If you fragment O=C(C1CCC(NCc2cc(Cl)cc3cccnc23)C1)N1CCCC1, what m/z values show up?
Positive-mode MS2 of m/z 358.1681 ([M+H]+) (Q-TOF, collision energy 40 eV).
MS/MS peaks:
"m/z","Height","ion"
"98.061","0.052","C5H8NO+"
"141.058","0.029","C10H7N+"
"166.124","0.041","C10H16NO+"
"176.027","1.000","C10H7ClN+"
"287.095","0.171","C16H16ClN2O+"
"358.170","0.027","C20H25ClN3O+"
